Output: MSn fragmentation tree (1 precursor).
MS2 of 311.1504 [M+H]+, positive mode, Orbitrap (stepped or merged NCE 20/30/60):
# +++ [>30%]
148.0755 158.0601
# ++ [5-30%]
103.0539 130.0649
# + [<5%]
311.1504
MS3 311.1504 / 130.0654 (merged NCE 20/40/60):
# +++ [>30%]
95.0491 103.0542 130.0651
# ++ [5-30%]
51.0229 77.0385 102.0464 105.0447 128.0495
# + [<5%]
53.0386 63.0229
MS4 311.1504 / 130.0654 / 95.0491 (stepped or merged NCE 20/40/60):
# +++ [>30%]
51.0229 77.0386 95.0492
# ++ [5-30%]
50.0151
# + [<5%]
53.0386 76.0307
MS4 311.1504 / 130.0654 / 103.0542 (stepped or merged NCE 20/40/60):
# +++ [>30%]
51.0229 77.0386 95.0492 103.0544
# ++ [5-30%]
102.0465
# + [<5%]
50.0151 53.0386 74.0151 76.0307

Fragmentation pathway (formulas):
C17H19N4O2+, minus C8H11N3O2 gives C9H8N+, minus CHN gives C8H7+
FORMULA: C17H18N4O2
SMILES: Cn1ccc2c(C(=O)N3CCC(c4ncon4)CC3)cccc21
